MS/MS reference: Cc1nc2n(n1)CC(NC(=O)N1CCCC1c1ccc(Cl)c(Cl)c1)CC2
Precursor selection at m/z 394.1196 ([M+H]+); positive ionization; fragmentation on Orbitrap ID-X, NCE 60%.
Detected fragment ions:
- 68.0492   27 C4H6N+
- 97.0631   68 C4H7N3+
- 129.0695   41 C10H9+
- 136.0866   256 C7H10N3+
- 163.0306   38 C10H8Cl+
- 164.0385   114 C10H9Cl+
- 179.0925   999 C8H11N4O+
- 199.0074   45 C10H9Cl2+
